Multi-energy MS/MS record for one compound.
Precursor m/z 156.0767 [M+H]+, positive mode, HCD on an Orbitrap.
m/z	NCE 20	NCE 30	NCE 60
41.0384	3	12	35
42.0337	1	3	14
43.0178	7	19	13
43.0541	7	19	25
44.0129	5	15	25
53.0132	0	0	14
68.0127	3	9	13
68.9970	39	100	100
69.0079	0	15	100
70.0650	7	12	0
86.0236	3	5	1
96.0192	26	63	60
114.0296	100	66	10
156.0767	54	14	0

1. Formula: C6H9N3O2
2. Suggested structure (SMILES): CC(C)n1cc(C(=O)O)nn1
